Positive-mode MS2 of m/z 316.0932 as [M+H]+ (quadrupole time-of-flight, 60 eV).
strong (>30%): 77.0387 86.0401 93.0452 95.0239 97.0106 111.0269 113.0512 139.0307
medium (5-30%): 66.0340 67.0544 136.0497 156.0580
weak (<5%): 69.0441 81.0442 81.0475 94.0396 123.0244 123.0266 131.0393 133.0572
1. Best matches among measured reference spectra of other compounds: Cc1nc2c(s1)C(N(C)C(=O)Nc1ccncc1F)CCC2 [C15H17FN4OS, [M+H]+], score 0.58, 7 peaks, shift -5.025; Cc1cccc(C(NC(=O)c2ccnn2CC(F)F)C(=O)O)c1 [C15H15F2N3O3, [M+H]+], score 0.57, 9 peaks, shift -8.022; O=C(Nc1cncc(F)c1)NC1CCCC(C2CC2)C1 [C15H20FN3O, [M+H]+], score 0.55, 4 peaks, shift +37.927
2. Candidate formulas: C7H14F5N3O5 (+1.8 ppm), C13H15F2N3O2S (+2.0 ppm), C12H14FN3O6 (-2.3 ppm), C13H18NO6P (-4.0 ppm), C9H14N7O4P (+4.6 ppm); 52 CHNOPSFCl formulas within 10 ppm
3. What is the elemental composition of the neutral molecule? C13H15F2N3O2S
4. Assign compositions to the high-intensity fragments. 139.0307 C6H4FN2O+; 136.0497 C6H6N3O+; 113.0512 C5H6FN2+; 111.0269 C6H7S+; 97.0106 C5H5S+; 95.0239 C4H3N2O+; 93.0452 C5H5N2+; 66.0340 C4H4N+
5. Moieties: amide; alcohol; thiophene; pyrazole
6. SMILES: O=C(NC(CCO)c1cccs1)c1ccnn1CC(F)F
7. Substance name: 1-(2,2-difluoroethyl)-N-[3-hydroxy-1-(thiophen-2-yl)propyl]-1H-pyrazole-5-carboxamide
